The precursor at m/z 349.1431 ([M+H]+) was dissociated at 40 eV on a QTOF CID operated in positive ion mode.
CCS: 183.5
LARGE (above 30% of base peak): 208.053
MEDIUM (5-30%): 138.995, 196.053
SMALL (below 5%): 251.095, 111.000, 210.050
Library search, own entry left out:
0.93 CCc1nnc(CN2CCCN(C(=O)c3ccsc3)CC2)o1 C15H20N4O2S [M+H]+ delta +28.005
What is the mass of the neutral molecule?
348.1353
Candidate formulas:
C17H21ClN4O2 (+1.5 ppm), C16H21N4O3P (+2.0 ppm), C11H21F4N4O2P (+5.7 ppm), C10H20N8O4S (+8.6 ppm), C14H22ClF5N2 (-9.6 ppm); 82 CHNOPSFCl formulas within 10 ppm
Deduce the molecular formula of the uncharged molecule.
C17H21ClN4O2
Which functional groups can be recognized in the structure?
amide; tertiary amine; benzene ring; aryl chloride
Structure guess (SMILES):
CCc1nnc(CN2CCCN(C(=O)c3ccc(Cl)cc3)CC2)o1
What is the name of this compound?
1-(4-chlorobenzoyl)-4-[(5-ethyl-1,3,4-oxadiazol-2-yl)methyl]-1,4-diazepane
